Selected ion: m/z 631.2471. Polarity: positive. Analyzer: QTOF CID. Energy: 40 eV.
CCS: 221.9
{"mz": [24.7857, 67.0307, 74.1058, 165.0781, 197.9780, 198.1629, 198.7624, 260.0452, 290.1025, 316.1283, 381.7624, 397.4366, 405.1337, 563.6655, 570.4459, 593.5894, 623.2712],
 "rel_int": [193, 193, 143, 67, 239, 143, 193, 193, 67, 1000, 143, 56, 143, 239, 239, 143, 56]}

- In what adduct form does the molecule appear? [2M+H]+
- What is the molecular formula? C14H16F3N3O2
- Give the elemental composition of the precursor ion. C28H33F6N6O4+
- double_bond_equivalents: 7
- Putative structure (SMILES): CCCCN(CC(F)(F)F)C(=O)c1ccc2[nH]c(=O)[nH]c2c1
